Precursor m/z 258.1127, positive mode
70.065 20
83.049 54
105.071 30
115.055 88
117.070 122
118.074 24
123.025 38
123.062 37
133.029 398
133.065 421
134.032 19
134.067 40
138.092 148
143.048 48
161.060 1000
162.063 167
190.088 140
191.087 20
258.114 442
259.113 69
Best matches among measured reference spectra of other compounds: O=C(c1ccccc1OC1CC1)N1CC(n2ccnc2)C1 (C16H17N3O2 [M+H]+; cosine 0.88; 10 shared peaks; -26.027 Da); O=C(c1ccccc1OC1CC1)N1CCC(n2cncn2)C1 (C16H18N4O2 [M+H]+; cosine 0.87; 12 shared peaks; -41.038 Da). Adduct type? [M+H-CH3OH]+. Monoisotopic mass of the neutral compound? 289.1314. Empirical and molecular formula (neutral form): C16H19NO4. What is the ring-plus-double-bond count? 8. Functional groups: ester; amide; methoxy; benzene ring. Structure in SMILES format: COC(=O)C1(CNC(=O)c2ccccc2OC2CC2)CC1. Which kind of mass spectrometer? Bruker timsTOF Pro 2. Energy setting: 20 eV. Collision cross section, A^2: 157.5.
